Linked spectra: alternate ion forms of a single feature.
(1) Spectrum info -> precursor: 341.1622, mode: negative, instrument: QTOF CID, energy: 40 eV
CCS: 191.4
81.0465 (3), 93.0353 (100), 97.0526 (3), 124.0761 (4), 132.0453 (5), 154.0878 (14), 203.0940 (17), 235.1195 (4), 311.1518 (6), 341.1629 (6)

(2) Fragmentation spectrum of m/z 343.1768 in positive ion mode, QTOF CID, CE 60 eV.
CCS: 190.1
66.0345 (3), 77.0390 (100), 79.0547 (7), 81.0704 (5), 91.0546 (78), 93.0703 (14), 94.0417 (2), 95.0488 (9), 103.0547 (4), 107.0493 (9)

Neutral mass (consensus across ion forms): 342.1695 from 341.1622 as [M-H]-; 342.1695 from 343.1768 as [M+H]+
{"formula": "C18H22N4O3", "fragments": "from the [M+H]+ precursor, 107.0493 C7H7O+; 95.0488 C6H7O+; 93.0703 C7H9+; 91.0546 C7H7+; 77.0390 C6H5+", "smiles": "O=C(NCc1nc(COc2ccccc2)n[nH]1)C1CC12CCOCC2"}
